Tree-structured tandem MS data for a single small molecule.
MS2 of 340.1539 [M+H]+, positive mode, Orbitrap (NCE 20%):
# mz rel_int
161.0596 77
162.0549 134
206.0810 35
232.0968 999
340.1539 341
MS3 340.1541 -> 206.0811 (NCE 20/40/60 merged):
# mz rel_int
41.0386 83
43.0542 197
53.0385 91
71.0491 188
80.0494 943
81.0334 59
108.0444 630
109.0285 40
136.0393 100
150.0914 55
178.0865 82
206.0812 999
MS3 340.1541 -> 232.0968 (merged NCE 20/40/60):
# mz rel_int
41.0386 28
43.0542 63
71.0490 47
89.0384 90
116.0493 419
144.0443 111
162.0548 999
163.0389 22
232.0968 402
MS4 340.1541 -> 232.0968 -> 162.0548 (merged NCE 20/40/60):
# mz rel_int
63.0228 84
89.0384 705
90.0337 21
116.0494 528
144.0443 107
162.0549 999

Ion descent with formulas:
C20H22NO4+ -(C9H10O)-> C11H12NO3+
C20H22NO4+ -(C7H8O)-> C13H14NO3+ -(C4H6O)-> C9H8NO2+
From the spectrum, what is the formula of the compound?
C20H21NO4
2D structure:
CCCC(=O)Nc1ccc2c(c1)C(=O)CC(c1ccc(OC)cc1)O2
